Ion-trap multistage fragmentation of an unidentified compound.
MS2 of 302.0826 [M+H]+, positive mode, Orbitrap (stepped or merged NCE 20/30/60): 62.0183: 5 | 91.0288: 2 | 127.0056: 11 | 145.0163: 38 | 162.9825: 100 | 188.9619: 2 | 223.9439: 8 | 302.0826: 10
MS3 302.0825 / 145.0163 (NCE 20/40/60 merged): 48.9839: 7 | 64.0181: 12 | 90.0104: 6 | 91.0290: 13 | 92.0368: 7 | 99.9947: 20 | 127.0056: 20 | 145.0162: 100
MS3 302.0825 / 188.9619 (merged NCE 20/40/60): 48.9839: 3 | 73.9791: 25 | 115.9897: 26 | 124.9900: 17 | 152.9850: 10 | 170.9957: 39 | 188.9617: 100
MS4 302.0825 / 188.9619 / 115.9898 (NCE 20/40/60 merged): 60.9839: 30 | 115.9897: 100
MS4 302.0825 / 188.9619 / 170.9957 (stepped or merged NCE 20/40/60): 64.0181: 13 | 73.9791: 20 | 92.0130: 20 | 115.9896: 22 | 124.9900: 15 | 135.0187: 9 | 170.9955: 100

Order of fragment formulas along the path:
C13H18Cl2N3O+, minus C7H15N gives C6H3Cl2N2O+
MolecularFormula: C13H17Cl2N3O
Structure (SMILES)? O=C(Nc1cc(Cl)nc(Cl)c1)NC1CCCCCC1
